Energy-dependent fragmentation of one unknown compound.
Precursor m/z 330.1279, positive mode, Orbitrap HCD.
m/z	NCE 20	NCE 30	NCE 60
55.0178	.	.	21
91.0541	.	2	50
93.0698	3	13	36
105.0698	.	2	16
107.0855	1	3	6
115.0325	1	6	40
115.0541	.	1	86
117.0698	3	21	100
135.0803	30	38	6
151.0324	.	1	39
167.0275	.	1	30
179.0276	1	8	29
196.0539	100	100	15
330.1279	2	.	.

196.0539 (C8H10N3OS+) rules the low-energy spectrum, and 117.0698 (C9H9+) rules the high-energy one.
1. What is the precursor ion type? [M+H]+
2. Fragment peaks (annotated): 196.0539 C8H10N3OS+; 179.0276 C8H7N2OS+; 167.0275 C7H7N2OS+; 151.0324 C7H7N2S+; 135.0803 C9H11O+; 117.0698 C9H9+; 115.0541 C9H7+; 105.0698 C8H9+
3. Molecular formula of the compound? C17H19N3O2S
4. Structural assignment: Cc1cn2c(=O)cc(CNC(CO)c3ccccc3C)nc2s1
